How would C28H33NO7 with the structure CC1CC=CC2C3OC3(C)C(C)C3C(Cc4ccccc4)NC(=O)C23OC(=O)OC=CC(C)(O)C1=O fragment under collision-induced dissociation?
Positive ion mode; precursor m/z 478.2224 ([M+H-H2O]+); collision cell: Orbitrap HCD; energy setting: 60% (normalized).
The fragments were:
- HIGH, 30-100%: 91.054 [C7H7+]
- MID, 5-30%: 125.059; 120.081 [C8H10N+]; 131.085; 69.069 [C5H9+]; 105.069 [C8H9+]; 155.070; 119.085 [C9H11+]
